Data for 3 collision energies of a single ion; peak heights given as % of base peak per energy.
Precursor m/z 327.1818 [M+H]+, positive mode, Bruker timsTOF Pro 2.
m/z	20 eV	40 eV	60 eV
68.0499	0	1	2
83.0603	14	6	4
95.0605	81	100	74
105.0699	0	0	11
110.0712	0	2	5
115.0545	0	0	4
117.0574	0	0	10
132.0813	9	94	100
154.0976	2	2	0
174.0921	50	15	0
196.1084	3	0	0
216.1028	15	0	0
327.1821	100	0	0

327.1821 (C18H23N4O2+) dominates at low energy and 132.0813 (C9H10N+) at high energy.
Exercise: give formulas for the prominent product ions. 216.1028 C13H14NO2+, 174.0921 C11H12NO+, 132.0813 C9H10N+, 105.0699 C8H9+, 95.0605 C5H7N2+, 83.0603 C4H7N2+. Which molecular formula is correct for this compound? C18H22N4O2. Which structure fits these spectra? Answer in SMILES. CC(=O)N1CCc2ccccc2C1CC(=O)NCc1cncn1C.
